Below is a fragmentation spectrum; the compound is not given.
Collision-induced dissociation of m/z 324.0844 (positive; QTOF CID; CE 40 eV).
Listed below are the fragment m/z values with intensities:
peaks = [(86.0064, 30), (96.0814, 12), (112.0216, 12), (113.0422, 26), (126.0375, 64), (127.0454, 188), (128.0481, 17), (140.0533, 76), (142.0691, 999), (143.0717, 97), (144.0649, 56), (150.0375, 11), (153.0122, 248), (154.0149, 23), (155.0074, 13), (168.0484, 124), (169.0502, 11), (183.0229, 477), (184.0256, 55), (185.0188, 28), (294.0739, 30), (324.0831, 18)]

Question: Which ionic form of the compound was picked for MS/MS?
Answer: [M+H]+
Question: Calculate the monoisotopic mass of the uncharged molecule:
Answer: 323.0762
Question: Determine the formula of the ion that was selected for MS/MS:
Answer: C14H18N3O2S2+
Question: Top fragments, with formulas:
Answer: 183.0229 C7H7N2O2S+; 168.0484 C8H10NOS+; 153.0122 C6H5N2OS+; 142.0691 C7H12NS+; 140.0533 C7H10NS+; 127.0454 C6H9NS+; 126.0375 C6H8NS+; 86.0064 C3H4NS+
Question: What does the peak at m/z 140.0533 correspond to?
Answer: C7H10NS+
Question: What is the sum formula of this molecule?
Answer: C14H17N3O2S2
Question: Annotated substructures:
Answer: amide; thiazole
Question: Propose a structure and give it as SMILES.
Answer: CC(C)(C)c1ncsc1C(=O)Nc1nc2c(s1)COCC2
Question: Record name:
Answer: 4-tert-butyl-N-{4H,6H,7H-pyrano[4,3-d][1,3]thiazol-2-yl}-1,3-thiazole-5-carboxamide
